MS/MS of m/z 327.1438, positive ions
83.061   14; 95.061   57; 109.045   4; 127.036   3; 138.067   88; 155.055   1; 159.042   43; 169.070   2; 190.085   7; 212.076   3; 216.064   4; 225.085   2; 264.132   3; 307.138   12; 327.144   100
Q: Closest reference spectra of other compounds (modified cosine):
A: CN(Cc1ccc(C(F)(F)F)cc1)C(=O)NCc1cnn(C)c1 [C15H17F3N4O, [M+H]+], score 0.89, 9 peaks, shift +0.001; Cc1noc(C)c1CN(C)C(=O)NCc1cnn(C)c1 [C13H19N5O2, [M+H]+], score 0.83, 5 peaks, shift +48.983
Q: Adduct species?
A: [M+H]+
Q: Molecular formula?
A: C15H17F3N4O
Q: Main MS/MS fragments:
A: 307.138 C15H17F2N4O+; 216.064 C10H9F3NO+; 190.085 C9H11F3N+; 159.042 C8H6F3+; 138.067 C6H8N3O+; 109.045 C7H6F+; 95.061 C5H7N2+; 83.061 C4H7N2+
Q: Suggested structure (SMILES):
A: CN(Cc1ccc(C(F)(F)F)cc1)C(=O)NCc1ccnn1C
Q: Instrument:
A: Bruker timsTOF Pro 2
Q: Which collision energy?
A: 20/40/60 eV combined
Q: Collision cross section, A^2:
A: 172.8
